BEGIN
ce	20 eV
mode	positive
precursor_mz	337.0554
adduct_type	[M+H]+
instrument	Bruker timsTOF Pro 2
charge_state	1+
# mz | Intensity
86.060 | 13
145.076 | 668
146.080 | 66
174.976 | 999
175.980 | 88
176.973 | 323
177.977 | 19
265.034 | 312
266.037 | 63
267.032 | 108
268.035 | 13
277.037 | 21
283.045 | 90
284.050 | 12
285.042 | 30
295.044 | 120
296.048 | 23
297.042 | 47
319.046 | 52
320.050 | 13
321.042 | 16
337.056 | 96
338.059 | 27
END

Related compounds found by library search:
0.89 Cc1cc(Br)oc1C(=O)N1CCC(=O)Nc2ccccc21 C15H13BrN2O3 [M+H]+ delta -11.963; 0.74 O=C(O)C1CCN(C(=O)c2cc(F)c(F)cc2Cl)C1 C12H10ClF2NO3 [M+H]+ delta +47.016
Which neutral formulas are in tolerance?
C16H11ClF2N2O2 (+1.2 ppm), C10H22Cl2N2O2S2 (-5.5 ppm), C8H8F3N8O2P (+6.3 ppm), C9H5F5N8O (-7.5 ppm); 112 CHNOPSFCl formulas within 10 ppm
Provide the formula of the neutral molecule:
C16H11ClF2N2O2
Annotated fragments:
319.046 C16H10ClF2N2O+; 295.044 C14H10ClF2N2O+; 283.045 C13H10ClF2N2O+; 265.034 C13H8ClF2N2+; 174.976 C7H2ClF2O+; 145.076 C9H9N2+
Structure, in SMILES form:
O=C1CCN(C(=O)c2ccc(F)c(Cl)c2F)c2ccccc2N1
